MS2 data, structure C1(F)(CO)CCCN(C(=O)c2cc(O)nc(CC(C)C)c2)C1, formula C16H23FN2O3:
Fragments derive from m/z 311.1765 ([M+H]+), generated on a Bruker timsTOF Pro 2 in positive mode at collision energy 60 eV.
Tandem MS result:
{"moz": [152.107, 151.100, 109.053, 108.044, 94.029, 91.054, 84.081, 80.049], "RelativeIntensity": [26, 47, 69, 33, 100, 35, 40, 26], "label": ["C9H14NO+", "", "C6H7NO+", "C6H6NO+", "C5H4NO+", "", "C5H10N+", "C5H6N+"]}
CCS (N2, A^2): 176.1
